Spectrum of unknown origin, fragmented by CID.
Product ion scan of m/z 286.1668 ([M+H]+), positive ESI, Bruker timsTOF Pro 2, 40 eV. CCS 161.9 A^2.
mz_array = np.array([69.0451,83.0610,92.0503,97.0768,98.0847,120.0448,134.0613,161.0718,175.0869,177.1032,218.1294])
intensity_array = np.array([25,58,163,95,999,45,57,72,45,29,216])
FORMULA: C15H19N5O
SMILES: Cc1cccnc1C(=O)N1CCN(C)C(c2ncc[nH]2)C1
